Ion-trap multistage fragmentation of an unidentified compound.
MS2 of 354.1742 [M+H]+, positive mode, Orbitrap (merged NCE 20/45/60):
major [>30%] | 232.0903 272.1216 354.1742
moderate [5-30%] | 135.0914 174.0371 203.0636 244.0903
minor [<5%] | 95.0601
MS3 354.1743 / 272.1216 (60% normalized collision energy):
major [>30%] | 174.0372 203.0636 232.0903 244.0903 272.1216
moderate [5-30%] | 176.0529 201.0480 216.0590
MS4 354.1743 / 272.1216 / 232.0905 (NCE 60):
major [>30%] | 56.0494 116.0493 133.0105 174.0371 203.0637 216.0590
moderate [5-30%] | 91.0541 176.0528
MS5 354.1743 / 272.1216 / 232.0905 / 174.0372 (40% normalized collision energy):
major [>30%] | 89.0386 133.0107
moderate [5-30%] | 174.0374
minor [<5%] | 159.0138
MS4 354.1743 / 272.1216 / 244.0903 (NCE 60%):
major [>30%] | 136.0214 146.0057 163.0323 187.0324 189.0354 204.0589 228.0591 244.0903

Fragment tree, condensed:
C19H24N5S+, minus C4H6N2 gives C15H18N3S+, minus C3H4 gives C12H14N3S+, minus C2H6N2 gives C10H8NS+
C19H24N5S+, minus C4H6N2 gives C15H18N3S+, minus C2H4 gives C13H14N3S+
1. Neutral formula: C19H23N5S
2. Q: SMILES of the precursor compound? Cc1cnn(CC2CN(c3nc(C)nc4sc5c(c34)CCCC5)C2)c1
